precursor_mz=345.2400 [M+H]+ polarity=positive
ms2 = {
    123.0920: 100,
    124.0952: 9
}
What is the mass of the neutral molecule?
344.2325
Formula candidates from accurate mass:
C20H31F3O (+0.1 ppm), C18H28N6O (+0.8 ppm), C15H29FN6O2 (-2.6 ppm), C22H32O3 (-7.0 ppm), C15H32N6OS (-9.0 ppm); 18 CHNOPSFCl formulas within 10 ppm
Elemental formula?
C18H28N6O
For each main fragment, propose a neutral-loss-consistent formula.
123.0920 C7H11N2+
Proposed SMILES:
CCN1C(=O)CC(CNCc2c(C)nn(C)c2C)C1c1nccn1C
Which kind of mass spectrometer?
Bruker timsTOF Pro 2
Collision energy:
20 eV
CCS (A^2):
182.1
